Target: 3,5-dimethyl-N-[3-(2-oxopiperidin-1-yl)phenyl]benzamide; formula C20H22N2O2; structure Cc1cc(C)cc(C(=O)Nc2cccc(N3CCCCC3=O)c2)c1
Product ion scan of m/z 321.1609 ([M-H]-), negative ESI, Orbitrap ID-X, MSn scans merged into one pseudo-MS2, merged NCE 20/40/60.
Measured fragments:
41.9983(36)|131.0614(9)|157.0406(4)|159.0560(44)|265.1335(2)|321.1609(100)
